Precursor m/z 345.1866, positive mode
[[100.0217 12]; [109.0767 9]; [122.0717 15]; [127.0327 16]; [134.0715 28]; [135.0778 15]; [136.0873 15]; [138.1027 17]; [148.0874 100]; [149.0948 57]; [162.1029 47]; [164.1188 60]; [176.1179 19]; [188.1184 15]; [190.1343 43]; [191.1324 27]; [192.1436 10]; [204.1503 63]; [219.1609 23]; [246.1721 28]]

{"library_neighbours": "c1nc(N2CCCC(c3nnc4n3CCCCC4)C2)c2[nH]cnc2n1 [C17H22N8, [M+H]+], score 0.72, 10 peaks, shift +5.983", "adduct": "[M+H]+", "formula": "C17H24N6S", "fragments": "219.1609 C12H19N4+; 204.1503 C12H18N3+; 190.1343 C11H16N3+; 164.1188 C9H14N3+; 162.1029 C9H12N3+; 149.0948 C8H11N3+; 148.0874 C8H10N3+; 134.0715 C7H8N3+", "smiles": "C1CCc2nnc(C3CCCN(c4nc(C5CC5)ns4)C3)n2CC1", "instrument": "Bruker timsTOF Pro 2", "collision_energy": "60 eV", "ccs": "182.4"}
